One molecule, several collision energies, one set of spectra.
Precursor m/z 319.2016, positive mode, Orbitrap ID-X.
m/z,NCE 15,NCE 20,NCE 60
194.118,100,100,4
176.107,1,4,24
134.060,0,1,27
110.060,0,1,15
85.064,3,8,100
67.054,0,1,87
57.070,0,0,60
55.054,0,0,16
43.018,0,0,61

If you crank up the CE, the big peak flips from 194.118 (C11H16NO2+) to 85.064 (C5H9O+).
{"adduct": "[M+H]+", "fragments": "194.118 C11H16NO2+; 176.107 C11H14NO+; 134.060 C8H8NO+; 110.060 C6H8NO+; 85.064 C5H9O+; 67.054 C5H7+; 57.070 C4H9+; 55.054 C4H7+", "formula": "C18H26N2O3", "smiles": "O=C(Nc1ccccc1OCC1CCCO1)NC1CCCCC1"}
